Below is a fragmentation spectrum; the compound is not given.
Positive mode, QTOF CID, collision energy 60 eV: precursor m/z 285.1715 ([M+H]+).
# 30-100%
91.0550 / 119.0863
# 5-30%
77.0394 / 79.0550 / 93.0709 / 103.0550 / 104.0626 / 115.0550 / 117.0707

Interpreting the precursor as [M+H]+ gives M = 285.1715 - 1.0073, i.e. 284.1642 Da.
16 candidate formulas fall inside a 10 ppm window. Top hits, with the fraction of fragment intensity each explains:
C16H20N4O +1.8 ppm, 98%
C14H25N2O2P -4.0 ppm, 97%
C9H17FN10 +7.2 ppm, 98%
C9H17FN10 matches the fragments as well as C16H20N4O; still, the formula is C16H20N4O (+1.8 ppm, RDBE 9).
Given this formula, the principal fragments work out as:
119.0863 C9H11+, loss of C7H10N4O
117.0707 C9H9+, loss of C7H12N4O
104.0626 C8H8+, loss of C8H13N4O
103.0550 C8H7+, loss of C8H14N4O
91.0550 C7H7+, loss of C9H14N4O; benzyl/tropylium
The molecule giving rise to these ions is Cc1ccc(CN(C(=O)c2n[nH]nc2C)C2CC2)cc1C (C16H20N4O).
